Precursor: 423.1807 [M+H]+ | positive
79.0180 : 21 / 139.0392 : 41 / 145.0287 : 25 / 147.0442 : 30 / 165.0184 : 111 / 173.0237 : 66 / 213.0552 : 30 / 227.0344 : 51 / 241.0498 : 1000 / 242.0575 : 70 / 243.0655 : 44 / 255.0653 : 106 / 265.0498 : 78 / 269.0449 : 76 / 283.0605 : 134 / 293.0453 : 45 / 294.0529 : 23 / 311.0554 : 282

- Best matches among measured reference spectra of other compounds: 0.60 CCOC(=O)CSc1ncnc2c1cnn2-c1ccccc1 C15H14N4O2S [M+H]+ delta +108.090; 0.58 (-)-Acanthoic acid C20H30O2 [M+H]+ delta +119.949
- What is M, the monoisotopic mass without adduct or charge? 422.1729
- Candidate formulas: C25H26O6 (+1.1 ppm), C16H32ClFO9 (+3.6 ppm), C10H25ClF2N10O4 (+4.1 ppm); 90 CHNOPSFCl formulas within 5 ppm
- Predicted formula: C25H26O6
- Class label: Phenylpropanoids and polyketides > Flavonoids > Flavones
- Classification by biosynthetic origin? Shikimates and Phenylpropanoids; Flavonoids
- Substructure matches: phenol; benzene ring; prenyl
- Title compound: Mulberrin
- Proposed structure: CC(C)=CCc1c(-c2ccc(O)cc2O)oc2c(CC=C(C)C)c(O)cc(O)c2c1=O
- Known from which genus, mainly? Morus
- Instrument: Orbitrap ID-X
- Which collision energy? NCE 60
